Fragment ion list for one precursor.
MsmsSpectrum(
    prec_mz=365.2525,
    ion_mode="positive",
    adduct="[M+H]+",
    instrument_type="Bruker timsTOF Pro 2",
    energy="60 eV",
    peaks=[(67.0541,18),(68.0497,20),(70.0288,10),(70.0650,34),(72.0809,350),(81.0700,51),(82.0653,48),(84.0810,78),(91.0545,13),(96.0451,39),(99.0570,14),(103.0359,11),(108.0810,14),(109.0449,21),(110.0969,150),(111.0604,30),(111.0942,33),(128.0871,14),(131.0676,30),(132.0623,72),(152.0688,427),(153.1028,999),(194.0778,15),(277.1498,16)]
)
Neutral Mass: 364.2450
Precursor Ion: C17H32F3N4O+
Fragments: 153.1028 C8H13N2O+, 152.0688 C6H9F3N+, 132.0623 C6H8F2N+, 110.0969 C7H12N+, 84.0810 C5H10N+, 82.0653 C5H8N+, 81.0700 C6H9+, 72.0809 C4H10N+
Formula: C17H31F3N4O
Smiles: C1(C(F)(F)F)CCN(C(=O)NC2CCN(CCN(C)C)CC2)C1(C)C
